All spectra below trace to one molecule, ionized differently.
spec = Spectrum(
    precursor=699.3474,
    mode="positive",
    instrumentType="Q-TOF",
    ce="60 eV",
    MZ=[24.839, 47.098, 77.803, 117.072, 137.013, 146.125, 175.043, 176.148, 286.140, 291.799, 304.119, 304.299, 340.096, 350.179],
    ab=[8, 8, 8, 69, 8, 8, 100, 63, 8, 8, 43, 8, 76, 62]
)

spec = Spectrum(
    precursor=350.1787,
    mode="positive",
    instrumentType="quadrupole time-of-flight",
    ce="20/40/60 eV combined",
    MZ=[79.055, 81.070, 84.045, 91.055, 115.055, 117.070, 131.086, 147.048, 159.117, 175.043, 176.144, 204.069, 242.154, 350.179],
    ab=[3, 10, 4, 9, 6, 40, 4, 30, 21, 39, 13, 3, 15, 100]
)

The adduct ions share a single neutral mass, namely 349.1701 from 699.3474 as [2M+H]+, 349.1714 from 350.1787 as [M+H]+.
Q: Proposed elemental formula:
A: C19H27NO3S
Q: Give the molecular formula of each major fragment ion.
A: from the [M+H]+ precursor, 242.154 C16H20NO+, 175.043 C7H11O3S+, 159.117 C12H15+, 147.048 C6H11O2S+, 117.070 C9H9+
Q: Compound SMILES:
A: C(C(=O)N1CC(C)(C)CC1c1ccccc1)C1CCCS(=O)(=O)C1
